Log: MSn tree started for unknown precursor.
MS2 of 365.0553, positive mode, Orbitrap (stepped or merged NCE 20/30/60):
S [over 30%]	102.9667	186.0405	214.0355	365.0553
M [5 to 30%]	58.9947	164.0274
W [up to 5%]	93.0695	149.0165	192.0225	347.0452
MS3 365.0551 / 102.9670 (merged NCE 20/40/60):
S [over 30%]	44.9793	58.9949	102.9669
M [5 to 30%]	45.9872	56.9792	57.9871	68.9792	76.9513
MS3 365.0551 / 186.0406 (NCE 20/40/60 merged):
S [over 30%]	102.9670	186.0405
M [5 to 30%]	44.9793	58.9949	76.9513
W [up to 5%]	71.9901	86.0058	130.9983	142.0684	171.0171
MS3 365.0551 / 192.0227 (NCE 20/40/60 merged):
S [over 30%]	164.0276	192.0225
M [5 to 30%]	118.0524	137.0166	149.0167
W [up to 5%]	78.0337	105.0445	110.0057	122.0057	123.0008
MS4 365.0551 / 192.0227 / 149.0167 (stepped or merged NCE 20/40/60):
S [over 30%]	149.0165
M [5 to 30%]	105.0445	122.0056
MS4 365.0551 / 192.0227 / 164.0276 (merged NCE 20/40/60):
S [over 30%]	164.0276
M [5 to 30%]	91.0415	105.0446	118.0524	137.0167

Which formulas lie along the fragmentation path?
C15H17N4OS3+, minus C7H5N3OS gives C8H12NS2+
C15H17N4OS3+, minus C7H11NS2 gives C8H6N3OS+, minus CHNO gives C7H5N2S+
C15H17N4OS3+, minus C7H11NS2 gives C8H6N3OS+, minus CO gives C7H6N3S+
adduct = [M+H]+
formula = C15H16N4OS3
smiles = CC(C)(C)c1csc(SCC(=O)Nc2cccc3nsnc23)n1
